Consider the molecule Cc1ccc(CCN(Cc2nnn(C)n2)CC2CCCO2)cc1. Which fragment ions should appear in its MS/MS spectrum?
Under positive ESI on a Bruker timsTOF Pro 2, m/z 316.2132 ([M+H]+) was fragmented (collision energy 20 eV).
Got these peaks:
(316.2142,100) = C17H26N5O+,(220.1702,71) = C14H22NO+,(232.1694,34) = C15H22NO+,(119.0859,30) = C9H11+,(218.1545,8) = C14H20NO+,(244.1698,6),(203.1296,3),(288.2079,2)
